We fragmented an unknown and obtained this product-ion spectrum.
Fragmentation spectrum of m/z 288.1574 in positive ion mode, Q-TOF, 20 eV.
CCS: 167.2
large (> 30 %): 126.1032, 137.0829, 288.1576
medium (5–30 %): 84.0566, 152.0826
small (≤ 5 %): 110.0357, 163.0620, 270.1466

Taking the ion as [M+H]+, the neutral mass is 288.1574 - 1.0073 = 287.1501 Da.
Taking C13H17N7O from the 20 candidates at 10 ppm (+2.3 ppm error, RDBE 9).
Explained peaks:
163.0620 C7H7N4O+, loss of C6H11N3
152.0826 C7H10N3O+, loss of C6H8N4
137.0829 C6H9N4+, loss of C7H9N3O
126.1032 C6H12N3+, loss of C7H6N4O
84.0566 C3H6N3+, loss of C10H12N4O
Bond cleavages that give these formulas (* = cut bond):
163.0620 *C(=O)Nc1ccn(CCC#N)n1
152.0826 *C(=O)Nc1cc(C(C)C)n[nH]1
137.0829 *Nc1ccn(CCC#N)n1
126.1032 *Nc1cc(C(C)C)n[nH]1
Identified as CC(C)c1cc(NC(=O)Nc2ccn(CCC#N)n2)[nH]n1 (molecular formula C13H17N7O).
